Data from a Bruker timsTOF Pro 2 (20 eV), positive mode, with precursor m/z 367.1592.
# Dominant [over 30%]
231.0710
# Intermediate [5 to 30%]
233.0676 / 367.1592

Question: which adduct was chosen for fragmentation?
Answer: [M+H]+
Question: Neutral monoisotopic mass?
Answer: 366.1514
Question: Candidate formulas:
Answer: C20H22N4OS (+1.3 ppm), C12H18N10O4 (+1.8 ppm), C11H22F4N4O5 (-1.9 ppm), C19H26O5S (+5.0 ppm), C13H24F5N2O2P (+6.5 ppm); 81 CHNOPSFCl formulas within 10 ppm
Question: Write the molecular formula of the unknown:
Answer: C20H22N4OS
Question: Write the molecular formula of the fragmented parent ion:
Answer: C20H23N4OS+
Question: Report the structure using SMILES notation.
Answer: CSc1nn(-c2ccccc2)c(NC(=O)CC2CC3CCC2C3)c1C#N
